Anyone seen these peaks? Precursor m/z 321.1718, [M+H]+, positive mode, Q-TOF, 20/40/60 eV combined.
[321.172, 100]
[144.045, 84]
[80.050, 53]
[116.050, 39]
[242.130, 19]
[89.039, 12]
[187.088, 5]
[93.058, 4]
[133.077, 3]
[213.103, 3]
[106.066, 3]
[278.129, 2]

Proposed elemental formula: C19H20N4O
Groups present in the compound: amide, tertiary amine, nitrile, benzene ring, pyridine, piperazine
Structure, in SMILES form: C1CN(Cc2ccncc2)CCN1C(=O)c1ccc(C#N)cc1C
What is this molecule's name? 3-methyl-4-{4-[(pyridin-4-yl)methyl]piperazine-1-carbonyl}benzonitrile
